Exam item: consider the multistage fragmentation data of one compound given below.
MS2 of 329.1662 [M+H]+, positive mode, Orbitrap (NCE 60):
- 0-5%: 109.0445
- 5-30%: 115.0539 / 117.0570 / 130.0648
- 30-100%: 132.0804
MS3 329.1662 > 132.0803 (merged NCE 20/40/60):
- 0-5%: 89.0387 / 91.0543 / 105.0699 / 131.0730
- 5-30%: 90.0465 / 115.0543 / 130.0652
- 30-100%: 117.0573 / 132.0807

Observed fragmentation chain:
C19H22FN2O2+ -(C10H12FNO2)-> C9H10N+
Question: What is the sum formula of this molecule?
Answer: C19H21FN2O2
Question: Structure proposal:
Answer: CC(Cc1ccccc1F)NC(=O)NC1Cc2ccccc2C1O
